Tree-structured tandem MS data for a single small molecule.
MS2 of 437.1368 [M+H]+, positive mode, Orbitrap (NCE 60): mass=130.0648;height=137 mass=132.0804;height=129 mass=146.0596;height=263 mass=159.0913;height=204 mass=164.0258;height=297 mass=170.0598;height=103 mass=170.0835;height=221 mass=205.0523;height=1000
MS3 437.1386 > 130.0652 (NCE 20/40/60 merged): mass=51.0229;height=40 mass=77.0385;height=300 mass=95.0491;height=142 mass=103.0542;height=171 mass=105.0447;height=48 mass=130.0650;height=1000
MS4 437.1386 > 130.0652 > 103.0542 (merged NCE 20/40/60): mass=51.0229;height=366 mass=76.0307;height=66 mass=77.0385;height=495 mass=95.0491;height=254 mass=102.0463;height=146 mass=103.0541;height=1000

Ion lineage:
C23H22ClN4O3+ -(C14H14ClN3O3)-> C9H8N+ -(CHN)-> C8H7+
{"formula": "C23H21ClN4O3", "smiles": "Cc1[nH]nc(-c2ccc(Cl)cc2)c1CC(=O)NC(Cc1c[nH]c2ccccc12)C(=O)O"}
